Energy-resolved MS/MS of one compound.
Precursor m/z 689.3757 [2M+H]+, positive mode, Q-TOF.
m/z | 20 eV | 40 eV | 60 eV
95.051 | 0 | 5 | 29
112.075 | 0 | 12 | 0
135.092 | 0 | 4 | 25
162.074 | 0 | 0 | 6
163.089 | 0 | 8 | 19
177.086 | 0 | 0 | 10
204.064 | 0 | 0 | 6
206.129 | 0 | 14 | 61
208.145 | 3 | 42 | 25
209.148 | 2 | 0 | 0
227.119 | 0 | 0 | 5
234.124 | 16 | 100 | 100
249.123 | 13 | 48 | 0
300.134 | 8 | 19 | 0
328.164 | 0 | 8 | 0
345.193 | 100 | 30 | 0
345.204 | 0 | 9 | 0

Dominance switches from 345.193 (C18H25N4O3+) to 234.124 (C12H16N3O2+) across the collision energy range.
Fragment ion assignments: 345.193 C18H25N4O3+; 300.134 C16H18N3O3+; 249.123 C13H17N2O3+; 234.124 C12H16N3O2+; 208.145 C11H18N3O+; 206.129 C11H16N3O+; 135.092 C8H11N2+; 112.075 C6H10NO+
What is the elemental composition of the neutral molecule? C18H24N4O3
Inferred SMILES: CCN1C(=O)CC(C(=O)NCc2occc2C)C1c1cnn(C)c1C
Substance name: (2S,3S)-2-(1,5-dimethyl-1H-pyrazol-4-yl)-1-ethyl-N-[(3-methylfuran-2-yl)methyl]-5-oxopyrrolidine-3-carboxamide
